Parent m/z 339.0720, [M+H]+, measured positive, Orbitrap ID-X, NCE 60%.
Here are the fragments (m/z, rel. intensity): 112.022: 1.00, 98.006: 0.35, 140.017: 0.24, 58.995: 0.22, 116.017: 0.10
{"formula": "C14H12F2N4O2S", "smiles": "FC(F)COc1ncccc1-c1noc(CCc2nccs2)n1"}
